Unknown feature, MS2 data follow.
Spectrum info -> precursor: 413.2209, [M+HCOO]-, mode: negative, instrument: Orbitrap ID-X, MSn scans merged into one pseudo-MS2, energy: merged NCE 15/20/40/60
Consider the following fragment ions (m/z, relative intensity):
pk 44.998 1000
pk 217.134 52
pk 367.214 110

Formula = C21H28N4O2
Smiles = Cc1ccccc1C(=O)NC1CCN(C(=O)c2cnn(C(C)(C)C)c2)CC1
